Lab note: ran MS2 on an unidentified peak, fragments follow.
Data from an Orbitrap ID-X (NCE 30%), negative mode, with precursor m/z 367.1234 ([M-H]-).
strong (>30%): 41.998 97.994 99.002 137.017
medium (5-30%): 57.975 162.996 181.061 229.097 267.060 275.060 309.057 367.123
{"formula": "C19H20N4O2S", "smiles": "O=C1NCCCN(C(=O)Cc2csc3nccn23)C1Cc1ccccc1"}
